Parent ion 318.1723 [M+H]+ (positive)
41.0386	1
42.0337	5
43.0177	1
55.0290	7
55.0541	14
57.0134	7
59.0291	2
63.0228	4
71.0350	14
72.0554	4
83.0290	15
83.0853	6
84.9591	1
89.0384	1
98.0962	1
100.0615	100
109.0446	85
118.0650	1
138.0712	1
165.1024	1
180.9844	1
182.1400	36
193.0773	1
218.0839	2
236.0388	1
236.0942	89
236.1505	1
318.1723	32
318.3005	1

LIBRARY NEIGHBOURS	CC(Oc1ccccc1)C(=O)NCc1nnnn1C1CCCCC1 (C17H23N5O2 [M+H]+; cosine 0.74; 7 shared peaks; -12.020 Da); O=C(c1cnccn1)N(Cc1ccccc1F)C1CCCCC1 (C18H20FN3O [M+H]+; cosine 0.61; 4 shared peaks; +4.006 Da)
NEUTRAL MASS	317.1652
FORMULA	C16H20FN5O
PRECURSOR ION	C16H21FN5O+
FRAGMENTS	236.0942 C10H11FN5O+, 182.1400 C8H16N5+, 109.0446 C7H6F+, 100.0615 C2H6N5+, 71.0350 CH3N4+
SMILES	O=C(Cc1ccc(F)cc1)NCc1nnnn1C1CCCCC1
INSTRUMENT	Orbitrap ID-X, MSn scans merged into one pseudo-MS2
COLLISION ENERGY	stepped or merged NCE 15/20/40/60
